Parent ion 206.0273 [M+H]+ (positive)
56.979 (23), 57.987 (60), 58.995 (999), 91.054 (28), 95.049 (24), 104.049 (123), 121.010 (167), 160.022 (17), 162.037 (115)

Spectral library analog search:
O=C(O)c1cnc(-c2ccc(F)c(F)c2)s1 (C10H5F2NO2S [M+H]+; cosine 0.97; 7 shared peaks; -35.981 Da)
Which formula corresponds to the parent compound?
C10H7NO2S
In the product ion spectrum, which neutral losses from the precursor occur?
CO2 (carbon dioxide) to 162.037
Structure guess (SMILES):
C(=O)(O)c1cnc(-c2ccccc2)s1
Instrument:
Orbitrap ID-X
Energy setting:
60% (normalized)
